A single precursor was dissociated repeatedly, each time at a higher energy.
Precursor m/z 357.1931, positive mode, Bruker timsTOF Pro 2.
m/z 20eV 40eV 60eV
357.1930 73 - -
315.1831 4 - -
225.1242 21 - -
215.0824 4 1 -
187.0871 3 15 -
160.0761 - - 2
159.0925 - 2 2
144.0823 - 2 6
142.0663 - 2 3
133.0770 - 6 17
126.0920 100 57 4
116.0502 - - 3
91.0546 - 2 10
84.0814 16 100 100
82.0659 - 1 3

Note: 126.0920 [C7H12NO+] is the top peak at low CE, replaced by 84.0814 [C5H10N+] once the energy is high.
{"adduct": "[M+H]+", "fragments": "187.0871 C11H11N2O+; 133.0770 C8H9N2+; 126.0920 C7H12NO+; 91.0546 C7H7+; 84.0814 C5H10N+", "formula": "C19H24N4O3", "smiles": "CC(=O)N1CCC(NC(=O)CCc2nc(-c3ccc(C)cc3)no2)CC1"}
